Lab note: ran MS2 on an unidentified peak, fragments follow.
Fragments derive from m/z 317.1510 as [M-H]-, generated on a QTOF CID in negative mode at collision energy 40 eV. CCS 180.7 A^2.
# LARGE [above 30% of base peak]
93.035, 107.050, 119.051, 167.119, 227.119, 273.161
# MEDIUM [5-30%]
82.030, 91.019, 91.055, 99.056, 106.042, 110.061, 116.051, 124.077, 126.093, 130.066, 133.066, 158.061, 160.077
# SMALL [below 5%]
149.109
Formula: C17H22N2O4
Name: 4-[2-oxo-2-(piperidin-1-yl)ethyl]-2,3,4,5-tetrahydro-1,4-benzoxazepine-9-carboxylic acid
Smiles: c1(C(=O)O)cccc2c1OCCN(CC(=O)N1CCCCC1)C2
